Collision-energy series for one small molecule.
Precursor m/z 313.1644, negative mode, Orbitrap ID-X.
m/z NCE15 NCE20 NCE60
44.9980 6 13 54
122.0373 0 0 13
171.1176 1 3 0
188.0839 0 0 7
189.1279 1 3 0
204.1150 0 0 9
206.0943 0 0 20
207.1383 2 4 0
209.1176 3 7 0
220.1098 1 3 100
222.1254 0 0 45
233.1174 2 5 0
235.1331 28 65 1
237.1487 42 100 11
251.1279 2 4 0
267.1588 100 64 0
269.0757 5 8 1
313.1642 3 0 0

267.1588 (C15H23O4-) rules the low-energy spectrum, and 220.1098 (C13H16O3-) rules the high-energy one.
ADDUCT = [M+HCOO]-
FRAGMENTS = 267.1588 C15H23O4-, 237.1487 C14H21O3-, 235.1331 C14H19O3-, 222.1254 C13H18O3-, 220.1098 C13H16O3-, 206.0943 C12H14O3-, 122.0373 C7H6O2-
FORMULA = C15H24O4
CLASS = Organic oxygen compounds > Organooxygen compounds > Carbonyl compounds
NP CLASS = Terpenoids; Sesquiterpenoids; Drimane sesquiterpenoids
SMILES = CC1=CC(=O)C2C(C)(C)CC(O)CC2(C)C1(O)CO
NAME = Ustusol b
